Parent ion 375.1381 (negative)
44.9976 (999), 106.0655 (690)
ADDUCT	[M+HCOO]-
CANDIDATE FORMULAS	C18H22N2O2S (-0.9 ppm), C9H24FN6O2PS (-1.3 ppm), C13H22F4N2OS (+3.0 ppm), C14H25ClF2O4 (-3.2 ppm), C11H25ClFN4O2P (+3.4 ppm); 28 CHNOPSFCl formulas within 5 ppm
FORMULA	C18H22N2O2S
PRECURSOR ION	C19H23N2O4S-
FRAGMENTS	106.0655 C7H8N-
RDBE	9
GROUPS	urea; benzene ring; thiophene
SMILES	Cc1ccccc1NC(=O)NCC1(c2cccs2)CCOCC1
INSTRUMENT	Orbitrap ID-X
COLLISION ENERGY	60% (normalized)
